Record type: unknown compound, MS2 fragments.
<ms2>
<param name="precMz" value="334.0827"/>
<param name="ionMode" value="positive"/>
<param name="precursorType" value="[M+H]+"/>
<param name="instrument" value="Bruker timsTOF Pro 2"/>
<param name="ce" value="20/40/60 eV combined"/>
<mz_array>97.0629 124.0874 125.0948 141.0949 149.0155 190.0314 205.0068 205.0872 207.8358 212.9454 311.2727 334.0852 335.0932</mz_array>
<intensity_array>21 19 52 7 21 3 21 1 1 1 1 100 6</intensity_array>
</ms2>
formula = C13H14F3N3O2S
smiles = CCn1c(C)nnc1CS(=O)(=O)c1cccc(C(F)(F)F)c1
